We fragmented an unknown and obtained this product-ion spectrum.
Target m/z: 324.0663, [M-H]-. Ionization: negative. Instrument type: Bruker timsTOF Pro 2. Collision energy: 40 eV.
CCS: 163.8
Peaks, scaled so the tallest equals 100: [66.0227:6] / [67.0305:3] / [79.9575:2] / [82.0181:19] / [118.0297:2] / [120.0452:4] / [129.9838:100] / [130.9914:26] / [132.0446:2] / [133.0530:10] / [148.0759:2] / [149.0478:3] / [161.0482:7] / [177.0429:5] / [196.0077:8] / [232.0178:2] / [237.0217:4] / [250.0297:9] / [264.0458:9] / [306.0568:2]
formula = C13H15N3O5S
rdbe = 8
groups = carboxylic acid, methoxy, aniline nitrogen, sulfonamide, benzene ring, pyrazole
smiles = COc1ccc(CCC(=O)O)cc1NS(=O)(=O)c1cn[nH]c1
name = 3-[4-methoxy-3-(1H-pyrazole-4-sulfonamido)phenyl]propanoic acid
